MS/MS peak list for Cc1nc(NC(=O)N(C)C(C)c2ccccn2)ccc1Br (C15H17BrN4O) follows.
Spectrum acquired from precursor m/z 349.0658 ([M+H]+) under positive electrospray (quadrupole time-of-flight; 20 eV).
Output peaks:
106.0657:18(C7H8N+) 137.1078:100(C8H13N2+) 163.0870:71(C9H11N2O+) 212.9661:99(C7H6BrN2O+) 349.0658:3(C15H18BrN4O+)
CCS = 170.4
